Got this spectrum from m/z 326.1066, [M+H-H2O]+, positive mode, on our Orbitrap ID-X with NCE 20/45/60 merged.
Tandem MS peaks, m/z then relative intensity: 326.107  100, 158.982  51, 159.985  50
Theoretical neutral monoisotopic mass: 343.1088
Formula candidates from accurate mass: C13H15F2N5O4 (+2.0 ppm), C18H18ClN3O2 (+3.3 ppm), C11H20F3N5S2 (-3.9 ppm); 32 CHNOPSFCl formulas within 5 ppm
Write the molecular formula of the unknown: C18H18ClN3O2
